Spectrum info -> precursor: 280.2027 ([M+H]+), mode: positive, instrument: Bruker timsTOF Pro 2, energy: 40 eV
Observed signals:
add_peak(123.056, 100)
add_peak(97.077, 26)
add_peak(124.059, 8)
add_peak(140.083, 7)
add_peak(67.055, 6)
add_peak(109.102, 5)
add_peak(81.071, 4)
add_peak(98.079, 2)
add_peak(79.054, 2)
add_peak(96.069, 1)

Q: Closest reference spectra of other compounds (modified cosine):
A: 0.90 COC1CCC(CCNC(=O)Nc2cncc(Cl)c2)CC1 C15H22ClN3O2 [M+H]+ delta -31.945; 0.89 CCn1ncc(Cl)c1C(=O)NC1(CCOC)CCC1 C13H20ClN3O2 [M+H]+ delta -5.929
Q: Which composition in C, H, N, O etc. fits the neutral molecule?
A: C15H25N3O2
Q: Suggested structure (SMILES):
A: COCCC1(CNC(=O)c2cc(C)nn2C)CCCC1
Q: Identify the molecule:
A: N-{[1-(2-methoxyethyl)cyclopentyl]methyl}-1,3-dimethyl-1H-pyrazole-5-carboxamide
